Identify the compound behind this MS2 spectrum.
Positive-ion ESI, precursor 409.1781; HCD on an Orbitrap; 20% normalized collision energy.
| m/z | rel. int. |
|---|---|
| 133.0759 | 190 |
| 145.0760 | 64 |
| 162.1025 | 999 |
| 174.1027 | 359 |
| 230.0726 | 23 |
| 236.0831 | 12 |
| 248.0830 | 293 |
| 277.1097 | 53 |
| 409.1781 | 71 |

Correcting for [M+H]+, the parent compound comes out at 409.1781 - 1.0073 = 408.1708 Da.
formula_candidates=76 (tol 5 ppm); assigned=C21H21FN6O2; error=-0.4 ppm; rdbe=14
Identify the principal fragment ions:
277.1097 C13H14FN4O2+, loss of C8H8N2
248.0830 C12H11FN3O2+, loss of C9H11N3
174.1027 C10H12N3+, loss of C11H10FN3O2
162.1025 C9H12N3+, loss of C12H10FN3O2
145.0760 C9H9N2+, loss of C12H13FN4O2
133.0759 C8H9N2+, loss of C13H13FN4O2
The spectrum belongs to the C21H21FN6O2 compound O=C(NCc1ncccc1F)c1coc(CCNCCc2nc3ccccc3[nH]2)n1.
